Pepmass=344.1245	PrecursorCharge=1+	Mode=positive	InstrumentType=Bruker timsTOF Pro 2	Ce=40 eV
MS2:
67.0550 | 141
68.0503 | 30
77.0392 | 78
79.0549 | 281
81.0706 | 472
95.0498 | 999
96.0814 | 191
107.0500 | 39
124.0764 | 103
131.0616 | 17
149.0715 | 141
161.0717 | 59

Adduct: [M+H]+
Which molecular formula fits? C17H17N3O5
In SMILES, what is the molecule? COc1cccc(-c2noc(CN3C(=O)OC4(CCCC4)C3=O)n2)c1
